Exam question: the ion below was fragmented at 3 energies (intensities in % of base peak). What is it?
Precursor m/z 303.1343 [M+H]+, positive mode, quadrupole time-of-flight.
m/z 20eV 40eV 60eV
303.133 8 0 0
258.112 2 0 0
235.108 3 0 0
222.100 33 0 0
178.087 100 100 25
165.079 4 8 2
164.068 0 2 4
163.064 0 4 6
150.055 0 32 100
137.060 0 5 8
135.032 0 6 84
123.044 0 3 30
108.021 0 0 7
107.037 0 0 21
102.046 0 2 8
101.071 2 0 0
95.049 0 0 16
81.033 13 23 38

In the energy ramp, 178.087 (C10H12NO2+) starts as the base peak and 150.055 (C8H8NO2+) ends as it.
FRAGMENTS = 222.100 C11H14N2O3+; 178.087 C10H12NO2+; 150.055 C8H8NO2+; 135.032 C7H5NO2+; 123.044 C7H7O2+; 107.037 C6H5NO+; 95.049 C6H7O+; 81.033 C5H5O+
FORMULA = C16H18N2O4
SMILES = COc1ccc2c(c1)N(CC(=O)NCc1ccco1)CCO2
